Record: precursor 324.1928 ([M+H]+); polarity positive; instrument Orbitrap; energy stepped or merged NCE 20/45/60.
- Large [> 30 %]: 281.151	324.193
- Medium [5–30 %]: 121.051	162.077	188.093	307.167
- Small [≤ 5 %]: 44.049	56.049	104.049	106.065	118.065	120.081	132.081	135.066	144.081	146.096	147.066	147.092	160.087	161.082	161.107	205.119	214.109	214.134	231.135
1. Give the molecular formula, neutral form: C17H21N7
2. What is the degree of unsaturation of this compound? 11
3. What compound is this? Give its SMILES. NCCn1ncc2c(N3CCN(c4ccccc4)CC3)ncnc21
